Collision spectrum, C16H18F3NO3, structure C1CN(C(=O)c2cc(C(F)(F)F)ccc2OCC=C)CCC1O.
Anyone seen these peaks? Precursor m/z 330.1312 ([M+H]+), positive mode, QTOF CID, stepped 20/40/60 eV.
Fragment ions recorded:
(84.082 14) | (128.072 16) | (165.052 9) | (189.017 22) | (201.017 21) | (201.054 11) | (229.048 99) | (330.132 100)
